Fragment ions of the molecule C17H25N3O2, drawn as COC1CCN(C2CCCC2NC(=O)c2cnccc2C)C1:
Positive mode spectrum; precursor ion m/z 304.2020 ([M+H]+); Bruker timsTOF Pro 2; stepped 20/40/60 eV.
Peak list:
92.050 30 C6H6N+
94.066 3 C6H8N+
102.092 4 C5H12NO+
120.045 59 C7H6NO+
137.072 33 C7H9N2O+
168.139 3 C10H18NO+
203.119 100 C12H15N2O+
304.202 87 C17H26N3O2+
CCS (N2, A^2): 174.5
